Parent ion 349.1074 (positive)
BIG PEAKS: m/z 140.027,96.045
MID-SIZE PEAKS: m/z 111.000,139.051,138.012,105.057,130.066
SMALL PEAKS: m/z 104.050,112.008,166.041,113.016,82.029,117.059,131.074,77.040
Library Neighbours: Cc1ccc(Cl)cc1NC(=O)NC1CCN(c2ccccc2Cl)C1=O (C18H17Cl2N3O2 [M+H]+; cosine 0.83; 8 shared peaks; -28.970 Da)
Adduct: [M+H]+
Neutral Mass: 348.0989
Formula: C16H17ClN4O3
Smiles: Cc1cc(CNC(=O)NC2CCN(c3cccc(Cl)c3)C2=O)no1
Instrument: Bruker timsTOF Pro 2
Collision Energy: 60 eV
Ccs: 178.4
